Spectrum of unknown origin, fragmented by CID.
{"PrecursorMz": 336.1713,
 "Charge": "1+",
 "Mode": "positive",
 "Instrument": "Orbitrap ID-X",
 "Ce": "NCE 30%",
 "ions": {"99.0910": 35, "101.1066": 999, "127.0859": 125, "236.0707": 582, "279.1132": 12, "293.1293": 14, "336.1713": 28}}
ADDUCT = [M+H]+
FORMULA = C20H21N3O2
SMILES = c1ccc(Oc2ccc3[nH]c(C(=O)N4CCN(C)CC4)cc3c2)cc1
